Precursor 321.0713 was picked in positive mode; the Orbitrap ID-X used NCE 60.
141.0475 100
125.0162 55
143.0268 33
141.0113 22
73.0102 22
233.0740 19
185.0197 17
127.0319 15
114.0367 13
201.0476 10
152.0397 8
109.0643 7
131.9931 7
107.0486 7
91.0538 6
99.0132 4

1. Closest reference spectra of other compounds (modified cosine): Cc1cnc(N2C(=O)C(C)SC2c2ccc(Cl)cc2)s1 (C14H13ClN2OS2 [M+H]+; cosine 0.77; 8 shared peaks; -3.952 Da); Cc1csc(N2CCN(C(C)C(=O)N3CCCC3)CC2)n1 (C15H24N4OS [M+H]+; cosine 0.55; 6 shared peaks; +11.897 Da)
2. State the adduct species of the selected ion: [M+H]+
3. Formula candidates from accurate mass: C13H7F3N6O (+2.1 ppm), C20H10F2O2 (-2.7 ppm), C14H18ClFO3S (-2.8 ppm), C12H12ClF3N4O (-3.6 ppm), C15H16N2O2S2 (-4.0 ppm); 43 CHNOPSFCl formulas within 5 ppm
4. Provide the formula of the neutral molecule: C15H16N2O2S2
5. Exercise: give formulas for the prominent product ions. 143.0268 C5H7N2OS+, 141.0475 C6H9N2S+, 141.0113 C5H5N2OS+, 125.0162 C5H5N2S+, 73.0102 C3H5S+
6. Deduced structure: COc1ccccc1C1SC(C)C(=O)N1c1ncc(C)s1
